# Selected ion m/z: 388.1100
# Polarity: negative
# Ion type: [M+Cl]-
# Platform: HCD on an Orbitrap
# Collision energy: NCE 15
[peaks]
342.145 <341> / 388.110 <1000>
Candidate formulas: C16H23N3O4S (-0.9 ppm), C13H21F2N3O6 (+2.1 ppm), C8H22ClF2N7O4 (+4.6 ppm); 33 CHNOPSFCl formulas within 5 ppm
Assigned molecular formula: C16H23N3O4S
